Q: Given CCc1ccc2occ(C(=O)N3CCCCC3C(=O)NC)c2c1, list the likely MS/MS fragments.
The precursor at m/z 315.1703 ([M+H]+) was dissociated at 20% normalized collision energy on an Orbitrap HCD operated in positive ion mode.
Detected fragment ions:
{"mass": [173.0598, 256.1334, 284.1286],
 "y": [541, 1000, 387]}
